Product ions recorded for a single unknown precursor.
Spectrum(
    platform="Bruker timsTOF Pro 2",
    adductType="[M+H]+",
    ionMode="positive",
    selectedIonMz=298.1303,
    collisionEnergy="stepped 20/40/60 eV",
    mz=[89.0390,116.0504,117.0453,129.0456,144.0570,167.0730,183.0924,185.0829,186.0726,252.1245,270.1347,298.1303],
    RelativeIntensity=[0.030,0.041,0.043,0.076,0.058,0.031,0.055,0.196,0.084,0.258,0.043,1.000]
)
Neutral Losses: CO (carbon monoxide) to 270.1347, CH2O2 (formic acid (or H2O + CO)) to 252.1245
Formula: C15H15N5O2
Smiles: OC(=O)C1CCCN1c1nn2c(C)nnc2c2ccccc12
Name: (2R)-1-{3-methyl-[1,2,4]triazolo[3,4-a]phthalazin-6-yl}pyrrolidine-2-carboxylic acid
